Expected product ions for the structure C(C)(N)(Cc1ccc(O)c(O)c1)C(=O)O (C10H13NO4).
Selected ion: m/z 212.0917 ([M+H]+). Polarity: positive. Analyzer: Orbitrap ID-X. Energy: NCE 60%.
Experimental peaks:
strong (>30%): 111.044 [C6H7O2+] 103.054 [C8H7+] 93.033 [C6H5O+] 65.038 [C5H5+]
medium (5-30%): 166.086 [C9H12NO2+] 139.039 131.049 [C9H7O+] 123.044 [C7H7O2+] 121.064 [C8H9O+] 105.070 [C8H9+] 95.049 [C6H7O+] 93.070 79.054 [C6H7+] 77.038 [C6H5+] 56.049 [C3H6N+]
weak (<5%): 42.034 [C2H4N+]
